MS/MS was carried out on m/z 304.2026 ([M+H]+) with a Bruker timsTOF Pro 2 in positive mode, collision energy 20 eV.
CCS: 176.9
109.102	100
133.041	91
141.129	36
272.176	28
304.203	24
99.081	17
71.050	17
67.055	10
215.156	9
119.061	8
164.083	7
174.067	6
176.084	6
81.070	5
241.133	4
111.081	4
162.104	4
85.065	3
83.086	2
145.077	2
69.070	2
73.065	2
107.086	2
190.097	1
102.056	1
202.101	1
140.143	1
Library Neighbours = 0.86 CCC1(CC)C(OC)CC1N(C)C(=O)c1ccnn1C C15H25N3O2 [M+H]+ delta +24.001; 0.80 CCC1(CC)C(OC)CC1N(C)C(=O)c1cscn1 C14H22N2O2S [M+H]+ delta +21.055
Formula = C17H25N3O2
Fragments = 272.176 C16H22N3O+; 215.156 C14H19N2+; 141.129 C9H17O+; 133.041 C7H5N2O+; 109.102 C8H13+; 99.081 C6H11O+; 71.050 C4H7O+; 67.055 C5H7+
Neutral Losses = CH4O (methanol) to 272.176
Name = 4-cyano-N-(2,2-diethyl-3-methoxycyclobutyl)-N,1-dimethyl-1H-pyrrole-2-carboxamide
Smiles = N(C)(C(=O)c1cc(C#N)cn1C)C1CC(OC)C1(CC)CC
